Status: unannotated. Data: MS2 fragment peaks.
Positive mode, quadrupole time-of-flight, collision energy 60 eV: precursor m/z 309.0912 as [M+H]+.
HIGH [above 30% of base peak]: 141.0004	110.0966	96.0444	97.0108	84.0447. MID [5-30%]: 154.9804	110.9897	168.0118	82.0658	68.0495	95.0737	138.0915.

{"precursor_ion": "C14H17N2O4S+", "formula": "C14H16N2O4S", "rdbe": "8", "groups": "carboxylic acid, amide, lactam, thiophene", "smiles": "C1(N2CC(NC(=O)c3ccc(C(=O)O)s3)CC2=O)CC1C"}
